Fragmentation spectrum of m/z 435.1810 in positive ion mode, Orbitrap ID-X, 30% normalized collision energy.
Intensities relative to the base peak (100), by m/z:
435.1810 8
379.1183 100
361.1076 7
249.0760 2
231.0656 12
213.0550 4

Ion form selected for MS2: [M+H]+
Q: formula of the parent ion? C26H27O6+
Label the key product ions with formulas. 379.1183 C22H19O6+, 361.1076 C22H17O5+, 213.0550 C13H9O3+
Assignment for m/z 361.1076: C22H17O5+
Assigned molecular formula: C26H26O6
Hydrogen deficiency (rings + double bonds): 14
Substructures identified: phenol, methoxy, benzene ring, prenyl
What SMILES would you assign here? COc1cc(O)ccc1-c1coc2c(CC=C(C)C)c3c(c(O)c2c1=O)C=CC(C)(C)O3
